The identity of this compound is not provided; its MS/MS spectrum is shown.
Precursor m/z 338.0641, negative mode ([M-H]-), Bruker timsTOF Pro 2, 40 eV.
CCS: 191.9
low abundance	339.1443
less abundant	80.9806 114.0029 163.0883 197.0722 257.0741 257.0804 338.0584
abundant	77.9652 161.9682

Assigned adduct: [M-H]-. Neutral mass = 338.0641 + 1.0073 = 339.0714 Da.
Formula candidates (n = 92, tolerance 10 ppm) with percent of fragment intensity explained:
C14H17N3O3S2 +0.7 ppm, 100%
C11H18FN3O4S2 -2.7 ppm, 100%
C9H12F3N7O2S -3.4 ppm, 100%
Coverage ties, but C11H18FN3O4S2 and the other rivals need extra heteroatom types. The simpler C14H17N3O3S2 is right (+0.7 ppm; RDBE 8).
Interpretation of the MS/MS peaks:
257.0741 C14H13N2OS-, loss of H3NO2S
163.0883 C9H11N2O-, loss of C5H5NO2S2
161.9682 C4H4NO2S2-, loss of C10H12N2O
80.9806 C4HS-, loss of C10H15N3O3S
77.9652 NO2S-, loss of C14H16N2OS
Record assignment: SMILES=CN(C)c1ccc(C(=O)NCc2ccc(S(N)(=O)=O)s2)cc1; formula=C14H17N3O3S2
